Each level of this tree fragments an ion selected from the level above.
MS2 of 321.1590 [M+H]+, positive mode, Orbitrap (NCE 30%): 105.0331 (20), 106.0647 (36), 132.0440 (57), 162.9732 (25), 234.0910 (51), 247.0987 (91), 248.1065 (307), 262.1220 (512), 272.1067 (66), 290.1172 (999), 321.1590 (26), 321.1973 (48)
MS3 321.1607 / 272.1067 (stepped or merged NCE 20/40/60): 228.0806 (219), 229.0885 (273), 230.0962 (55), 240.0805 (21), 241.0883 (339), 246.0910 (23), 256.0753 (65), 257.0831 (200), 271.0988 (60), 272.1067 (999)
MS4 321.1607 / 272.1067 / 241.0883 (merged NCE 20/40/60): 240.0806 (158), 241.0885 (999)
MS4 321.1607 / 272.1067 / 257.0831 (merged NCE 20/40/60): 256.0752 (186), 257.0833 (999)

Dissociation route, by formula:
C20H21N2O2+, minus CH7NO gives C19H14NO+, minus CH3O gives C18H11N+
C20H21N2O2+, minus CH7NO gives C19H14NO+, minus CH3 gives C18H11NO+
1. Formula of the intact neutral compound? C20H20N2O2
2. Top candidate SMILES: COc1cccc(-c2[nH]c3ccccc3c2C2CCC(=O)N2C)c1
